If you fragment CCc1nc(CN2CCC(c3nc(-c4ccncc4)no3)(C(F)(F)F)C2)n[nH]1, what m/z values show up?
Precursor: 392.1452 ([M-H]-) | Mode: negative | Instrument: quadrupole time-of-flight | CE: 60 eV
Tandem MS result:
peakList <- data.frame(mz = c(223.0626, 196.0512, 109.0643, 110.0719, 139.0312, 91.0302, 137.0829, 195.0679, 119.0247, 168.0563, 241.0535, 96.0241),
  rel_int = c(100, 96, 39, 26, 26, 24, 22, 17, 15, 12, 9, 6),
  annotation = c(NA, "C11H6N3O-", NA, "C5H8N3-", NA, "C5H3N2-", "C6H9N4-", "C11H7N4-", NA, "C10H6N3-", "C12H6FN4O-", NA))
CCS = 183.3
